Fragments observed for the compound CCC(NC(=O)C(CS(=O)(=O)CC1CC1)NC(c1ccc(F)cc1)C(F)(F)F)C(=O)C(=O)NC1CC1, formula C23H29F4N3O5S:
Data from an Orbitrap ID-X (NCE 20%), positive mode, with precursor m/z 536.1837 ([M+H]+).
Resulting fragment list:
    171.113 100 C8H15N2O2+
    58.065 27 C3H8N+
    338.085 9
    177.033 8
    220.075 5
    98.060 4 C5H8NO+
    138.055 3 C7H8NO2+
    88.075 3 C4H10NO+
